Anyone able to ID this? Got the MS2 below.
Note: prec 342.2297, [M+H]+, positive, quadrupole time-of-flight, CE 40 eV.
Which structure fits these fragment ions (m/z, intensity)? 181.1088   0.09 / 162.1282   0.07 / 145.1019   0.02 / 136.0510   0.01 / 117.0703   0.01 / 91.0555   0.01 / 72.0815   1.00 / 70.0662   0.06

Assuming [M+H]+, subtracting the adduct gives 342.2297 - 1.0073 = 341.2224 Da for the neutral.
Taking C19H27N5O from the 17 candidates at 10 ppm (+2.5 ppm error, RDBE 9).
Major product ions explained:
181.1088 C8H13N4O+, loss of C11H15N
162.1282 C11H16N+, loss of C8H12N4O
72.0815 C4H10N+, loss of C15H18N4O
70.0662 C4H8N+, loss of C15H20N4O; pyrrolinium (proline/pyrrolidine immonium)
Cleaved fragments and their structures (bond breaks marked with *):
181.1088 *C(=O)Nc1ccn(CCN(C)C)n1
162.1282 *N1CCC(Cc2ccccc2)C1
72.0815 *CCN(C)C
70.0662 *CCN(C)C
Identified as 3-benzyl-N-{1-[2-(dimethylamino)ethyl]-1H-pyrazol-3-yl}pyrrolidine-1-carboxamide (C19H27N5O); SMILES: CN(C)CCn1ccc(NC(=O)N2CCC(Cc3ccccc3)C2)n1
